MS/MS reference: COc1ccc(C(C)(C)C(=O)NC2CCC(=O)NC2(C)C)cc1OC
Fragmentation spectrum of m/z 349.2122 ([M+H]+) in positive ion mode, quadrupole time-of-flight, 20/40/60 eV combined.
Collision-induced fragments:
<pre>
124.0530 <5> (C7H8O2+)
139.0759 <5> (C8H11O2+)
147.0814 <4> (C10H11O+)
148.0890 <3> (C10H12O+)
151.0763 <13>
164.0842 <6> (C10H12O2+)
179.1078 <100> (C11H15O2+)
349.2128 <23> (C19H29N2O4+)
</pre>
